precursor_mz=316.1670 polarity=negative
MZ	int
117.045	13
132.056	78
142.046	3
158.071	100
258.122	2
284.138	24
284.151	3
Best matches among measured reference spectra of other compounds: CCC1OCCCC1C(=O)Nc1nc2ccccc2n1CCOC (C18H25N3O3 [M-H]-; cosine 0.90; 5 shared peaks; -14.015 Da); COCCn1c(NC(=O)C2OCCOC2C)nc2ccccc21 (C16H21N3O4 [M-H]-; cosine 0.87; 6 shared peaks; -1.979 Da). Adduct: [M-H]-. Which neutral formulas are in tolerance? C17H23N3O3 (+1.1 ppm), C14H24FN3O4 (-2.5 ppm), C15H28NO4P (-4.2 ppm), C15H22F3N3O (+8.8 ppm); 22 CHNOPSFCl formulas within 10 ppm. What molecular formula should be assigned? C17H23N3O3. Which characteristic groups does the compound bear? amide, alcohol, methoxy, benzene ring, imidazole. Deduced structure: COCCn1c(NC(=O)C2CCC(O)CC2)nc2ccccc21. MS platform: Bruker timsTOF Pro 2. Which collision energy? 40 eV. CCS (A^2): 180.3.
